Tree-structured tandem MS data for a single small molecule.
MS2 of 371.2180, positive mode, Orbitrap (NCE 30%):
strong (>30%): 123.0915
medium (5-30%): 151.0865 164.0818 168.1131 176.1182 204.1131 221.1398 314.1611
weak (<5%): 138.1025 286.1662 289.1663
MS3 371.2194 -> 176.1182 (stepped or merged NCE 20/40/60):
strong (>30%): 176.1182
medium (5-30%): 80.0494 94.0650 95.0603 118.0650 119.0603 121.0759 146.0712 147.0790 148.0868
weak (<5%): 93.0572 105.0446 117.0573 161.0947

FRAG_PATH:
C19H27N6O2+ -(C9H13N3O2)-> C10H14N3+
Adduct	[M+H]+
Formula	C19H26N6O2
Smiles	Cc1nn(C)c(C)c1CC(=O)NC1CC(=O)N(C2CC2)C1c1ccnn1C
